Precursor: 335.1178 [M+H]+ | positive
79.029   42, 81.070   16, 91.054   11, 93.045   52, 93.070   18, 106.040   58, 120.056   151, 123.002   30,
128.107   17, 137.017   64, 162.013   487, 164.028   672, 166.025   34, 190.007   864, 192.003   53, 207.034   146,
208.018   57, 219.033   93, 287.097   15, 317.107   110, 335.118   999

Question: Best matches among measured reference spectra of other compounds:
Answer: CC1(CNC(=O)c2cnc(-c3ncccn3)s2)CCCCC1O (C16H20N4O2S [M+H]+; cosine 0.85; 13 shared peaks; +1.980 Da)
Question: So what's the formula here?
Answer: C15H18N4O3S
Question: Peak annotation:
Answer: 190.007 C8H4N3OS+; 164.028 C7H6N3S+; 162.013 C7H4N3S+
Question: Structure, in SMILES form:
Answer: O=C(NCC(O)C1CCOCC1)c1cnc(-c2ncccn2)s1
Question: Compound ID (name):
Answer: N-[2-hydroxy-2-(oxan-4-yl)ethyl]-2-(pyrimidin-2-yl)-1,3-thiazole-5-carboxamide
Question: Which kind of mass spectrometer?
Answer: Bruker timsTOF Pro 2
Question: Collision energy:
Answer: 20/40/60 eV combined
Question: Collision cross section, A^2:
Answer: 184.1
